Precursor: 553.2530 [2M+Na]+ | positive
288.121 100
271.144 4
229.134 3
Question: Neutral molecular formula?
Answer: C14H19NO4
Question: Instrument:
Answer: Bruker timsTOF Pro 2
Question: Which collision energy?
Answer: 40 eV
Question: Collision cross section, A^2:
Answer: 232.9
